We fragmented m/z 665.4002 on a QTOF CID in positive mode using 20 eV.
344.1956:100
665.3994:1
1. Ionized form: [2M+Na]+
2. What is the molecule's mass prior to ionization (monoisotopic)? 321.2052
3. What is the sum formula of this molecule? C17H27N3O3
